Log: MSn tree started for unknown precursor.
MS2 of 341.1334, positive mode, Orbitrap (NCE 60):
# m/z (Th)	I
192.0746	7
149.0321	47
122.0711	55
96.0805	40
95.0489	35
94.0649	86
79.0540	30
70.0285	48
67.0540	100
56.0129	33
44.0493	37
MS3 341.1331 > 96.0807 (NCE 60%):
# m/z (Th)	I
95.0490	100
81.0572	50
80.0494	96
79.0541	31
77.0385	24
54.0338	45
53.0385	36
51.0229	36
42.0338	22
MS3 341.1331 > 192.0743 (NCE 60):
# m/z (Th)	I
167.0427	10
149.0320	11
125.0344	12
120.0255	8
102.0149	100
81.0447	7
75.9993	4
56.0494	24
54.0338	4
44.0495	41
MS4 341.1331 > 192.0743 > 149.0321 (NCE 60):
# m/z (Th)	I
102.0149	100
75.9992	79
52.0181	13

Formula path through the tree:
C14H16F3N6O+ -(C8H6F3N5O)-> C6H10N+
C14H16F3N6O+ -(C7H7N3O)-> C7H9F3N3+ -(C2H5N)-> C5H4F3N2+
- Which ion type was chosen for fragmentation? [M+H]+
- State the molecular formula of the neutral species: C14H15F3N6O
- Deduced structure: O=C(C1CCc2n[nH]nc2C1)N1CCn2c(cnc2C(F)(F)F)C1
